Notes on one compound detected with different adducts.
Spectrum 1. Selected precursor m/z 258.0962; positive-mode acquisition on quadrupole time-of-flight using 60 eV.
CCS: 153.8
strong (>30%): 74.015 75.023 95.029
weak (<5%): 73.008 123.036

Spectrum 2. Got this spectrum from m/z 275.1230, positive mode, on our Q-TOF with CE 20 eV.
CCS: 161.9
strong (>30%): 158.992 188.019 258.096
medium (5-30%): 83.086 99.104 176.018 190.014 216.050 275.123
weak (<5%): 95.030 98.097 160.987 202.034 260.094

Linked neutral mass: 274.1155 from 258.0962 as [M+H-NH3]+, 274.1157 from 275.1230 as [M+H]+
1. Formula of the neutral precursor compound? C12H19FN2O2S
2. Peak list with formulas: from the [M+H-NH3]+ precursor, 95.029 C6H4F+, 75.023 C6H3+, 74.015 C6H2+, 73.008 C6H+
3. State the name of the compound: N-(2-amino-2-ethylbutyl)-4-fluorobenzene-1-sulfonamide
4. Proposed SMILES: CCC(N)(CC)CNS(=O)(=O)c1ccc(F)cc1
